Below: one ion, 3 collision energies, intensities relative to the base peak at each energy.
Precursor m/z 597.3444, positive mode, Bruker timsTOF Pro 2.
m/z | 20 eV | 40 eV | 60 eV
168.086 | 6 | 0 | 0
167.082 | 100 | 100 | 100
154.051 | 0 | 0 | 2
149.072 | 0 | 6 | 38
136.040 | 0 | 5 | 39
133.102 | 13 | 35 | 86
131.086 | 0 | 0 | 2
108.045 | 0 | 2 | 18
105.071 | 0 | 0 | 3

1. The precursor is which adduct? [2M+H]+
2. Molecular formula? C18H22N2O2
3. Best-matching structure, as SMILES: c1c(C)cc(C(=O)N(C)C(C)c2ccc(C)cc2C)nc1O
4. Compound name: N-[1-(2,4-dimethylphenyl)ethyl]-6-hydroxy-N,4-dimethylpyridine-2-carboxamide
